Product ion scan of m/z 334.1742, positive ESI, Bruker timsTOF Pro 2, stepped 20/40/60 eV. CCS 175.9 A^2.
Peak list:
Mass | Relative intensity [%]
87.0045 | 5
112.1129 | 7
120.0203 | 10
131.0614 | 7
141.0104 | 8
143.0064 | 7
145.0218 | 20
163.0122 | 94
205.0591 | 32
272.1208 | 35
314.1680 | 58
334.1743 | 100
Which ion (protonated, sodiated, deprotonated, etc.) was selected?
[M+H]+
What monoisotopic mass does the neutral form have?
333.1664
Precursor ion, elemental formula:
C15H23F3N3O2+
Major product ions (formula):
314.1680 C15H22F2N3O2+, 272.1208 C12H16F2N3O2+, 205.0591 C8H8F3N2O+, 163.0122 C5H2F3N2O+, 112.1129 C7H14N+
Annotate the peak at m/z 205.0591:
C8H8F3N2O+
What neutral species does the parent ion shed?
FH (hydrogen fluoride) to 314.1680
Molecular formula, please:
C15H22F3N3O2
Rings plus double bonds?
5
Which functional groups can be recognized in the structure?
amide, alcohol, piperidine, pyrazole, trifluoromethyl
2D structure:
CC(C)n1ncc(C(=O)N2CCC(C)(CO)CC2)c1C(F)(F)F
